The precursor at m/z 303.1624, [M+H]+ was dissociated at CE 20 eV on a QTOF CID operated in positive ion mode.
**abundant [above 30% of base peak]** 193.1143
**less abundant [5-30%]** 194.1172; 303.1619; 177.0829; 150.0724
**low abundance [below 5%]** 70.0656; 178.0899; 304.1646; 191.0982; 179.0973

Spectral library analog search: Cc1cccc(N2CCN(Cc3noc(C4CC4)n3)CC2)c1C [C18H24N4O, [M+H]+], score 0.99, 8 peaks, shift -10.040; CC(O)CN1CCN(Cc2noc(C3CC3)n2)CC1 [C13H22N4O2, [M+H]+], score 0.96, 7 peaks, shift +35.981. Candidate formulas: C16H19FN4O (+2.8 ppm), C8H23FN6O3S (+4.9 ppm), C11H25F2N2O3P (-6.5 ppm); 22 CHNOPSFCl formulas within 10 ppm. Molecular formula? C16H19FN4O. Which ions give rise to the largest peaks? 193.1143 C11H14FN2+, 177.0829 C10H10FN2+, 150.0724 C9H9FN+. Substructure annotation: tertiary amine, aniline nitrogen, benzene ring, piperazine, aryl fluoride. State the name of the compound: 1-[(5-cyclopropyl-1,2,4-oxadiazol-3-yl)methyl]-4-(2-fluorophenyl)piperazine. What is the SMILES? Fc1ccccc1N1CCN(Cc2noc(C3CC3)n2)CC1.
